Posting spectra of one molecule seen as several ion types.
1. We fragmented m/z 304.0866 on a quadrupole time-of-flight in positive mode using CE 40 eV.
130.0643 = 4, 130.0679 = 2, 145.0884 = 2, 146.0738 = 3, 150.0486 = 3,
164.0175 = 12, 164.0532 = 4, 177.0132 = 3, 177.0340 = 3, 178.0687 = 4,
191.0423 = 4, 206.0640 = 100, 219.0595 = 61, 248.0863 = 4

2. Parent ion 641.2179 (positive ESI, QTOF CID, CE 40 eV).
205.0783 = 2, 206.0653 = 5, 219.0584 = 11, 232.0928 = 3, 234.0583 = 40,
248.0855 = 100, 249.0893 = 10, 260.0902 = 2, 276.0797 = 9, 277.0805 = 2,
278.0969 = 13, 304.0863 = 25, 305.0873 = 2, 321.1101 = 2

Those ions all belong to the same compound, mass 320.1059 from 304.0866 as [M+H-NH3]+; 320.1053 from 641.2179 as [2M+H]+.
{"formula": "C13H16N6O2S", "fragments": "from the [M+H-NH3]+ precursor, 219.0595 C11H11N2OS+, 206.0640 C11H12NOS+, 178.0687 C10H12NS+, 164.0532 C9H10NS+, 164.0175 C8H6NOS+", "smiles": "CC1CCc2c(sc(NC(=O)Cn3cnnn3)c2C(N)=O)C1"}
